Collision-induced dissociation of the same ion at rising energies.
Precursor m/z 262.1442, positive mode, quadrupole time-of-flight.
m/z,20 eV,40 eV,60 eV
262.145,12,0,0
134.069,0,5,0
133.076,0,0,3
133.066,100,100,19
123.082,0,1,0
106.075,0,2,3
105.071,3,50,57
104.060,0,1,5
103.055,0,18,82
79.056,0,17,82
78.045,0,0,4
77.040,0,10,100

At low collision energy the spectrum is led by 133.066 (C9H9O+); at high energy, 77.040 (C6H5+) takes over.
Adduct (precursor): [M+H]+
Formula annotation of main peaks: 133.066 C9H9O+; 105.071 C8H9+; 103.055 C8H7+; 79.056 C6H7+; 77.040 C6H5+
Formula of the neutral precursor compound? C15H19NO3
Proposed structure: CCc1ccc(C(=O)N(CC(=O)O)CC2CC2)cc1
